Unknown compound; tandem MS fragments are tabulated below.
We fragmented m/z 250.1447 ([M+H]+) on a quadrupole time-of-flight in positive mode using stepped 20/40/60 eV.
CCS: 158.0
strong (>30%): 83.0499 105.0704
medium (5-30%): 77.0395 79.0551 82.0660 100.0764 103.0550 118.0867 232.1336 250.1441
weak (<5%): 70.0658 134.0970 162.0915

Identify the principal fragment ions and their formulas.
105.0704 C8H9+; 83.0499 C5H7O+; 77.0395 C6H5+
Identify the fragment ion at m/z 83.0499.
C5H7O+
Single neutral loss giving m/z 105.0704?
C6H11NO3
Elemental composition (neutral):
C14H19NO3
Elucidated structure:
Cc1cccc(CC(=O)NCC2(O)CCOC2)c1
